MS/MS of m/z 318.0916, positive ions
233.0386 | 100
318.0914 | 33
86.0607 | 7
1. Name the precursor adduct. [M+H]+
2. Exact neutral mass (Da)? 317.0834
3. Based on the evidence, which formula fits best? C15H15N3O3S
4. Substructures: lactam; nitro; benzene ring; thiazole
5. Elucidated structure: O=C1CCCN1CCc1nc(-c2ccc([N+](=O)[O-])cc2)cs1
6. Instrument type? Bruker timsTOF Pro 2
7. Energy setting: 20 eV
